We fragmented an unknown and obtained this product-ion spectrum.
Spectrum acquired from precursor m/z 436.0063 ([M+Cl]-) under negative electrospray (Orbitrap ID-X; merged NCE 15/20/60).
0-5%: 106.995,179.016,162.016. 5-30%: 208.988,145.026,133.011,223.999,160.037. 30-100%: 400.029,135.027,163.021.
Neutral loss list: ClH (hydrogen chloride) to 400.029
Molecular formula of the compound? C17H14F3NO3S2
Resolved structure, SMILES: O=S(=O)(NCC(c1ccsc1)c1ccco1)c1cccc(C(F)(F)F)c1
